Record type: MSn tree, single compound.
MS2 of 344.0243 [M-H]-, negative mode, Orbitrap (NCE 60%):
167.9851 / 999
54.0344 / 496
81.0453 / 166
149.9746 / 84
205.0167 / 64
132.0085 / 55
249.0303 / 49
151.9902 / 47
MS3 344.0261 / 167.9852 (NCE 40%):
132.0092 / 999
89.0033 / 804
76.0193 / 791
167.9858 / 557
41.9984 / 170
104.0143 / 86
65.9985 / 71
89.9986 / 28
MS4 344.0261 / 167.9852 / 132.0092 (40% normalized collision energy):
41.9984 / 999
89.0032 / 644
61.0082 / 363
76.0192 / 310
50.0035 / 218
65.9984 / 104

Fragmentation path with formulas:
C13H9ClF2N3O4-, minus C6H6F2N2O2 gives C7H3ClNO2-, minus ClH gives C7H2NO2-
Identify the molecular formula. C13H10ClF2N3O4
Structure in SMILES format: Cn1ncc(C(=O)O)c1C(=O)Nc1ccc(OC(F)F)c(Cl)c1
